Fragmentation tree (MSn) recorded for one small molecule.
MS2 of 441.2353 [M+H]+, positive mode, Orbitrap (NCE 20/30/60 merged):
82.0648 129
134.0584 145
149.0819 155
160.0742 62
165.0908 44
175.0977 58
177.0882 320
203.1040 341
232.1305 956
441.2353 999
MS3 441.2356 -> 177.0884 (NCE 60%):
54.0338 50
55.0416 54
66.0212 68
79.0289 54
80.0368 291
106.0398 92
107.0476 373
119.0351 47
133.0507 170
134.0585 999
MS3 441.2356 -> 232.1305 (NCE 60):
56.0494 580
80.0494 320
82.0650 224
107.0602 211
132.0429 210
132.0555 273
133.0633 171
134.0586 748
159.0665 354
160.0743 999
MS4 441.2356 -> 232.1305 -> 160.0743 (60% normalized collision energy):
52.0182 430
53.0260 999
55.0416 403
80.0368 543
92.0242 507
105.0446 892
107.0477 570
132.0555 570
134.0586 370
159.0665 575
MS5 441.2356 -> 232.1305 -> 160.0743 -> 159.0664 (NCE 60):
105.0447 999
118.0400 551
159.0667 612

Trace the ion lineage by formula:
C21H29N8O3+ -(C14H20N2O3)-> C7H9N6+
C21H29N8O3+ -(C11H15NO3)-> C10H14N7+
FORMULA: C21H28N8O3
SMILES: COc1ccc(CCNC(=O)CN2CCN(c3ncnc4c3nnn4C)CC2)cc1OC
